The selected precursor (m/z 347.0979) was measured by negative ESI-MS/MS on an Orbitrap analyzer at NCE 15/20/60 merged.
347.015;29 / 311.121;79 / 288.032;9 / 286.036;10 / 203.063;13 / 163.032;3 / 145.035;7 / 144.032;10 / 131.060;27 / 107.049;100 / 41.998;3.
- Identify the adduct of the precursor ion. [M+Cl]-
- Exact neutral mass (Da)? 312.1296
- Formulas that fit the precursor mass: C19H21O2P (+1.9 ppm), C18H20N2OS (-3.6 ppm), C10H22ClFN6S (-4.6 ppm); 22 CHNOPSFCl formulas within 5 ppm
- what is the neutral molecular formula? C18H20N2OS
- Losses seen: ClH (hydrogen chloride) to 311.121
- Translate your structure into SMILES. c1ccc2[nH]c(CSCCCOc3cccc(C)c3)nc2c1
